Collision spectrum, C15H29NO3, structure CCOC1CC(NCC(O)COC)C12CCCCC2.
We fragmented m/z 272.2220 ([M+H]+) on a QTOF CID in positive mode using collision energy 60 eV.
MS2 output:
65.040(3) 67.055(14) 77.039(100) 79.055(56) 81.071(9) 91.055(34) 93.071(26) 95.086(7)
